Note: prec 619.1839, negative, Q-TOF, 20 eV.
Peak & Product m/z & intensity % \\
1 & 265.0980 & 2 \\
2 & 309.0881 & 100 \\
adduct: [2M-H]-
formula: C17H14N2O4
fragments: 309.0881 C17H13N2O4-
rdbe: 12
smiles: CC(NC(=O)c1cc(-c2ccco2)nc2ccccc12)C(=O)O
